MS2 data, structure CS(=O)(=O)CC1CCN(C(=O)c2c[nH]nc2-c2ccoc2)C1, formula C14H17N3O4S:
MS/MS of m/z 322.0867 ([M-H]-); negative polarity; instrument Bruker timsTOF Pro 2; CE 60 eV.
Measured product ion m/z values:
78.986, 77 / 89.014, 140 / 104.026, 56 / 131.025, 436 / 132.033, 632 / 133.041, 244 / 145.041, 227 / 146.040, 245 / 158.036, 47 / 159.044, 47 / 160.052, 999 / 172.015, 112 / 172.051, 135 / 173.023, 107 / 173.059, 49 / 174.031, 78 / 188.046, 206 / 200.047, 132 / 214.100, 274 / 242.094, 159
Collision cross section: 168.1
